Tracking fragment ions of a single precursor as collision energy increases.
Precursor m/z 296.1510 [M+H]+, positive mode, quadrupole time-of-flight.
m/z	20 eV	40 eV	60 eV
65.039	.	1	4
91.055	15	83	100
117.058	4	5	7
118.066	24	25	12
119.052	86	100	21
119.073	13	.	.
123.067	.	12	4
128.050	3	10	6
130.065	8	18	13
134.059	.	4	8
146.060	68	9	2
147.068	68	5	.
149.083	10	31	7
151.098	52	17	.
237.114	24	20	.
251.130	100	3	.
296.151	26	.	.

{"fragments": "151.098 C7H11N4+; 149.083 C7H9N4+; 147.068 C7H7N4+; 146.060 C9H8NO+; 130.065 C9H8N+; 128.050 C9H6N+; 123.067 C5H7N4+; 119.073 C8H9N+", "formula": "C16H17N5O", "smiles": "CCc1nn(C)c2[nH]nc(NC(=O)C3Cc4ccccc43)c12", "name": "N-{4-ethyl-6-methyl-1H,6H-[1,2]diazolo[3,4-c]pyrazol-3-yl}bicyclo[4.2.0]octa-1,3,5-triene-7-carboxamide"}
